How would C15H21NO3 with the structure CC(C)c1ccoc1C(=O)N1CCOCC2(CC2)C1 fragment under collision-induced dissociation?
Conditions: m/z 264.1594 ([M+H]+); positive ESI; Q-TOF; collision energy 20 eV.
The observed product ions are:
≤ 5 %: 91.0554 [C7H7+] 109.0657 [C7H9O+] 177.1280 198.1141 [C10H16NO3+] | 5–30 %: 110.0973 [C7H12N+] | > 30 %: 137.0607 [C8H9O2+] 180.1028 [C10H14NO2+] 181.0910 264.1604 [C15H22NO3+]
